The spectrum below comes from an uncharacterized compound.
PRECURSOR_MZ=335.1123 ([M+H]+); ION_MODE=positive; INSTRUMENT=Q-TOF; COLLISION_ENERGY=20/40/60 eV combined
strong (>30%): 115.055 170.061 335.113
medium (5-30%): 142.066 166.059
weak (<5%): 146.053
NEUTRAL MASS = 334.1041
PRECURSOR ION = C16H14F3N4O+
FRAGMENTS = 170.061 C11H8NO+; 166.059 C5H7F3N3+; 146.053 C5H6F2N3+; 142.066 C10H8N+
FORMULA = C16H13F3N4O
RDBE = 11
GROUPS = amide; benzene ring; pyridine; pyrazole; trifluoromethyl
SMILES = Cc1c(C(F)(F)F)n[nH]c1NC(=O)Cc1cnc2ccccc2c1
